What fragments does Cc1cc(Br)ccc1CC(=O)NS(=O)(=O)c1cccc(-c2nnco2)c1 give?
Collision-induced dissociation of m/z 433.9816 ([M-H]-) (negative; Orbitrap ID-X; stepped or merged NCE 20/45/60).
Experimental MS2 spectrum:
strong (>30%): 433.9815 390.9758 181.0072 118.0294 78.9184 117.0454 41.9981
medium (5-30%): 224.0131 102.0344 165.9962
weak (<5%): 161.0351 284.0077 209.0021 206.9863 207.9943
